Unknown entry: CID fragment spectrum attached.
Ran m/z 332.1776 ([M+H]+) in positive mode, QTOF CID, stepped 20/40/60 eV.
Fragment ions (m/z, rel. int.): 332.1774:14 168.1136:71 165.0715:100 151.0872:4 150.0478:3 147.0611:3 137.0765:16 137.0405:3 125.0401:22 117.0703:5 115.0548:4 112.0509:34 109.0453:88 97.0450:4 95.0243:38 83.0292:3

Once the [M+H]+ adduct is accounted for, M = 332.1776 - 1.0073 = 331.1703 Da.
Taking C18H22FN3O2 from the 36 candidates at 10 ppm (+2.2 ppm error, RDBE 9).
Top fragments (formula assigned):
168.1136 C8H14N3O+, loss of C10H9FO
165.0715 C10H10FO+, loss of C8H13N3O
112.0509 C4H6N3O+, loss of C14H17FO
109.0453 C7H6F+, loss of C11H17N3O2; fluorobenzyl
95.0243 C4H3N2O+, loss of C14H20FNO
Possible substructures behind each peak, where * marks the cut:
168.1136 *NC(=O)c1cnn(C(C)(C)C)c1
165.0715 *C1CCCOc2ccc(F)cc21
112.0509 *NC(=O)c1cnn(*)c1
95.0243 *C(=O)c1cnn(*)c1
Best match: CC(C)(C)n1cc(C(=O)NC2CCCOc3ccc(F)cc32)cn1 [C18H22FN3O2]
